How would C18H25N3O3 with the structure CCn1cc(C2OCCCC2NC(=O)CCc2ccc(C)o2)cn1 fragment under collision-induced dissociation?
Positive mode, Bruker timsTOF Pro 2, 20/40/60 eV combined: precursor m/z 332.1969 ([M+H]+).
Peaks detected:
81.045 74 C4H5N2+
83.050 35 C5H7O+
95.050 175 C6H7O+
97.077 32 C5H9N2+
100.076 38 C5H10NO+
109.077 234 C6H9N2+
123.092 60 C7H11N2+
151.088 90 C8H11N2O+
179.119 999 C10H15N2O+
196.145 50 C10H18N3O+
236.128 28 C13H18NO3+
332.198 48 C18H26N3O3+
